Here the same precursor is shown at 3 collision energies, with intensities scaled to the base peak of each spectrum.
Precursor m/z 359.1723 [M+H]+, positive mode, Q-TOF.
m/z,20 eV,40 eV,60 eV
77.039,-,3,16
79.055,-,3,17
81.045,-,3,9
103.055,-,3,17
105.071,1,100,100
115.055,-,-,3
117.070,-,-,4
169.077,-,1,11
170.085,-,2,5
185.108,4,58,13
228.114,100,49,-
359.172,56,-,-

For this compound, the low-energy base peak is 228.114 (C13H14N3O+) and the high-energy base peak is 105.071 (C8H9+).
{"formula": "C18H22N4O4", "smiles": "O=C(O)C1CN(C(=O)NCc2nccn2CCc2ccccc2)CCO1"}
